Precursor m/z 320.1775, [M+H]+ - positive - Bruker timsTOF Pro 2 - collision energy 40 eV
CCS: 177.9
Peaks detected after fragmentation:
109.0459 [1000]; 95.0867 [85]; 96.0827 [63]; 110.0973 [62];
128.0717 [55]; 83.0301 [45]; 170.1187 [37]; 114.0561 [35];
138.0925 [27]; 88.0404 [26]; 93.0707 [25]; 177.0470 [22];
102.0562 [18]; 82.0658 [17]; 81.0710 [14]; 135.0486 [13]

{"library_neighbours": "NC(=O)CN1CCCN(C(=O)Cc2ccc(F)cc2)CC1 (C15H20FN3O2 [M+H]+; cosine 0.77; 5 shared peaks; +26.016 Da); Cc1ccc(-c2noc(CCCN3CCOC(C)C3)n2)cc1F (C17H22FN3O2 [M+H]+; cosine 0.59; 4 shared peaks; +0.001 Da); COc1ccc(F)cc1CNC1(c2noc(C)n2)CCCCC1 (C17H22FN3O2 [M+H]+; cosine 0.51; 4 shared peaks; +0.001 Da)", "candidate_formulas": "C10H22FN9S (-0.2 ppm), C12H25F4N3S (-1.0 ppm), C14H23F2N3O3 (-1.6 ppm), C17H22FN3O2 (+1.9 ppm), C10H19F2N9O (+6.8 ppm); 21 CHNOPSFCl formulas within 10 ppm", "formula": "C17H22FN3O2", "fragments": "110.0973 C7H12N+; 109.0459 C7H6F+; 96.0827 C6H10N+; 95.0867 C7H11+", "smiles": "COCC1(C)CCN(c2nc(Cc3ccc(F)cc3)no2)CC1"}
